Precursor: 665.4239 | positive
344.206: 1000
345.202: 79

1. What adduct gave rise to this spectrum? [2M+Na]+
2. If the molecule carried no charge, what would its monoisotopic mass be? 321.2165
3. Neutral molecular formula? C16H27N5O2
4. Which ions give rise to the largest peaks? 344.206 C16H27N5NaO2+
5. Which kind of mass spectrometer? Bruker timsTOF Pro 2
6. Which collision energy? 20 eV
7. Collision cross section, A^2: 268.6
